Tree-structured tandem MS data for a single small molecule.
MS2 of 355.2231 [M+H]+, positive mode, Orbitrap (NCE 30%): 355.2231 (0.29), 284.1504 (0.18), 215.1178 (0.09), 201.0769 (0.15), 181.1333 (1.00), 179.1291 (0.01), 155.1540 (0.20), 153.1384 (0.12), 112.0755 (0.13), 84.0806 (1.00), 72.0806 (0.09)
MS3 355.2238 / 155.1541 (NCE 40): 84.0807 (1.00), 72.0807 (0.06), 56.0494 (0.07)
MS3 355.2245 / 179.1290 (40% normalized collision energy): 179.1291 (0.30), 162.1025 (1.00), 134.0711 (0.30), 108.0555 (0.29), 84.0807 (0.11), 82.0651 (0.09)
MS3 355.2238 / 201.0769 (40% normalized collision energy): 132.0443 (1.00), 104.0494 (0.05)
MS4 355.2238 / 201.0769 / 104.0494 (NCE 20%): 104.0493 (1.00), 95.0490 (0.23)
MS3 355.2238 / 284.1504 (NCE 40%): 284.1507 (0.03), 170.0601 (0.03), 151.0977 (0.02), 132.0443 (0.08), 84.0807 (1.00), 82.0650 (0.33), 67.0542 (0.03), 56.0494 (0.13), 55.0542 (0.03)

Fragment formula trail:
C19H27N6O+, minus C10H8N4O gives C9H19N2+
C19H27N6O+, minus C9H18N2 gives C10H9N4O+, minus C3H3N3O gives C7H6N+
C19H27N6O+, minus C4H9N gives C15H18N5O+
Give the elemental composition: C19H26N6O
Resolved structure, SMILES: O=C(Nc1cccc(Cn2cncn2)c1)N1CCCC(N2CCCC2)C1
